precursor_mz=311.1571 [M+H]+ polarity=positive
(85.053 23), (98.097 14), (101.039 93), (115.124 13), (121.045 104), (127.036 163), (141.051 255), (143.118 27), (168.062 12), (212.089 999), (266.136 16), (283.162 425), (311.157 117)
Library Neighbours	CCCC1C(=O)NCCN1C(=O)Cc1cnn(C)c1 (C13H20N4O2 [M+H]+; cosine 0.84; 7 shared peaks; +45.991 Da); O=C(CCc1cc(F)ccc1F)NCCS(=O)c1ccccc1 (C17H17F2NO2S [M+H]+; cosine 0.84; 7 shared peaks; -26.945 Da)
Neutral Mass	310.1493
Candidate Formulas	C11H26N4O2S2 (+0.3 ppm), C16H20F2N2O2 (+1.7 ppm), C22H18N2 (+9.1 ppm); 28 CHNOPSFCl formulas within 10 ppm
Formula	C16H20F2N2O2
Smiles	CC(C)C1C(=O)NCCN1C(=O)CCc1cc(F)ccc1F
Instrument	Bruker timsTOF Pro 2
Collision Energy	stepped 20/40/60 eV
Ccs	167.3
